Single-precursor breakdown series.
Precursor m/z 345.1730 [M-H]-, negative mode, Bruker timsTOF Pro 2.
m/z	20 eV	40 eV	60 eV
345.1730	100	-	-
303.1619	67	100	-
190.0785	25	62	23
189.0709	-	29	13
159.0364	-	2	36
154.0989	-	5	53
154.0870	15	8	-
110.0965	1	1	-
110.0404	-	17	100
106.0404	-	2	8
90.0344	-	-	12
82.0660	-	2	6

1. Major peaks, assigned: 303.1619 C16H20FN4O-; 190.0785 C10H9FN3-; 159.0364 C9H4FN2-; 154.0870 C8H12NO2-
2. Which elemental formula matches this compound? C18H23FN4O2
3. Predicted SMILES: CC(C)CC(NC(C)=O)C(=O)Nc1cc(C)n(-c2cccc(F)c2)n1
4. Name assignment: (2S)-2-acetamido-N-[1-(3-fluorophenyl)-5-methyl-1H-pyrazol-3-yl]-4-methylpentanamide
